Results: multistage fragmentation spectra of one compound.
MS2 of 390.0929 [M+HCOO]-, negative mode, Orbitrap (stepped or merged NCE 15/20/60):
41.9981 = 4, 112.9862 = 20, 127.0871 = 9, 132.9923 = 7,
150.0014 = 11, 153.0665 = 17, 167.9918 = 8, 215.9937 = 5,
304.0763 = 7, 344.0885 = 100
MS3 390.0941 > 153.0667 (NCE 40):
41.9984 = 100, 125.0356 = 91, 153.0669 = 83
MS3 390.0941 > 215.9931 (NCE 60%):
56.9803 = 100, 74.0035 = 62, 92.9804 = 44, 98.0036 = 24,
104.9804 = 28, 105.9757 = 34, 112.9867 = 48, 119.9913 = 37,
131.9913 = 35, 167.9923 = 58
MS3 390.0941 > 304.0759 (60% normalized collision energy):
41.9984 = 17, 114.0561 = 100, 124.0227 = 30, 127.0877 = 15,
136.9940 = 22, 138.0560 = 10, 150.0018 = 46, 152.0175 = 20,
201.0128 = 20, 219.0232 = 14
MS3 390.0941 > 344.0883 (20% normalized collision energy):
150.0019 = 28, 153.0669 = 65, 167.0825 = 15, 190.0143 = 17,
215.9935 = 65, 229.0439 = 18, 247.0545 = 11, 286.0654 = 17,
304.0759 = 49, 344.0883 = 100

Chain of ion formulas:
C15H18F2N3O5S- -(C8H9F2NO3S)-> C7H9N2O2-
C15H18F2N3O5S- -(C7H14N2O3)-> C8H4F2NO2S-
C15H18F2N3O5S- -(CH4F2O2)-> C14H14N3O3S-
C15H18F2N3O5S- -(CH2O2)-> C14H16F2N3O3S-
Formula: C14H17F2N3O3S
Smiles: CNC(=O)C1CCCN1C(=O)CNC(=O)c1ccsc1C(F)F
